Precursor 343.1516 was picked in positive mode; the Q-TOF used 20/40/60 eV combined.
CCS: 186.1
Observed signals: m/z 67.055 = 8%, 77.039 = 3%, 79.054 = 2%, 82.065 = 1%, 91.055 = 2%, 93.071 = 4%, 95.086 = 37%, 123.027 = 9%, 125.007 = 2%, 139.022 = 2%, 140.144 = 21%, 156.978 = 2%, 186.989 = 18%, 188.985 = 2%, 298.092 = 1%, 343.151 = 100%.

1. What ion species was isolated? [M+H]+
2. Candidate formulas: C14H27ClO7 (-0.6 ppm), C16H26N2O2S2 (+2.2 ppm), C13H25ClF2N4S (-3.9 ppm), C15H25F3O3S (-9.7 ppm); 61 CHNOPSFCl formulas within 10 ppm
3. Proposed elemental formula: C16H26N2O2S2
4. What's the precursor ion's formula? C16H27N2O2S2+
5. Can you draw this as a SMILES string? c1ccc(S(=O)(=O)NC2CCC(CN(C)C)CC2)c(SC)c1
6. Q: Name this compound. N-{4-[(dimethylamino)methyl]cyclohexyl}-2-(methylsulfanyl)benzene-1-sulfonamide
